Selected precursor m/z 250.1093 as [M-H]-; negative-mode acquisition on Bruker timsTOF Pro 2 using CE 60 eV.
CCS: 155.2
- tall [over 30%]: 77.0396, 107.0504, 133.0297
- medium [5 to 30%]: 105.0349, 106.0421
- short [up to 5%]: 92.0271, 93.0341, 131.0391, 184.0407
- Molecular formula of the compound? C13H17NO4
- Annotated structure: COC1CN(C(=O)Cc2ccccc2O)CC1O
